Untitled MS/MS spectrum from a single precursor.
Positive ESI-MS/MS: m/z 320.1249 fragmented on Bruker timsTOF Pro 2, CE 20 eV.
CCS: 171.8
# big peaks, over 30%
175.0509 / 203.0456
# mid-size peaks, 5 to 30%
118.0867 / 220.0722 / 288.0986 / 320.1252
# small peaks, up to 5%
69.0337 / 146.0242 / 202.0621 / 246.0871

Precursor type [M+H]+; M(neutral) = 320.1249 - 1.0073 = 319.1176 Da.
Against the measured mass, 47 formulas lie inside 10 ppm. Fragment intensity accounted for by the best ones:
C15H17N3O5 +2.5 ppm, 99%
C13H19F2N3O2S +3.2 ppm, 65%
C12H21ClF3NO3 +4.4 ppm, 64%
C13H14FN7O2 -5.3 ppm, 48%
C14H18N5O2P -6.9 ppm, 47%
On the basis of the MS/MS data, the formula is C15H17N3O5 (+2.5 ppm; 9 rings and double bonds).
Consistent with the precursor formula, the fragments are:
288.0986 C14H14N3O4+, loss of methanol (CH4O)
220.0722 C10H10N3O3+, loss of C5H8O2
203.0456 C10H7N2O3+, loss of C5H11NO2
202.0621 C10H8N3O2+, loss of C5H10O3
175.0509 C9H7N2O2+, loss of C6H11NO3
146.0242 C8H4NO2+, loss of C7H14N2O3
118.0867 C5H12NO2+, loss of C10H6N2O3
Proposed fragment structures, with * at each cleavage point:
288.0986 *C(=O)CC(C)NC(=O)Cn1c(=O)[nH]c2ccccc2c1=O
220.0722 *NC(=O)Cn1c(=O)[nH]c2ccccc2c1=O
203.0456 *C(=O)Cn1c(=O)[nH]c2ccccc2c1=O
175.0509 *Cn1c(=O)[nH]c2ccccc2c1=O
The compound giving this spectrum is methyl 3-[2-(2,4-dioxo-1,2,3,4-tetrahydroquinazolin-3-yl)acetamido]butanoate, C15H17N3O5, SMILES COC(=O)CC(C)NC(=O)Cn1c(=O)[nH]c2ccccc2c1=O.
